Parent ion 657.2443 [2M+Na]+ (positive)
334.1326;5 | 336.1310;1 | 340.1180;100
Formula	C18H15N5O
Instrument	Bruker timsTOF Pro 2
Collision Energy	40 eV
Ccs	256.1
